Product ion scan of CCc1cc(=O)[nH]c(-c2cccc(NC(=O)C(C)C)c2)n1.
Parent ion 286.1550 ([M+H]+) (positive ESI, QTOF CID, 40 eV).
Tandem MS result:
high (30-100%): 98.061, 216.114 [C12H14N3O+], 119.061, 189.103. mid (5-30%): 286.156 [C16H20N3O2+], 92.050 [C6H6N+]. low (0-5%): 206.129, 120.046 [C7H6NO+].
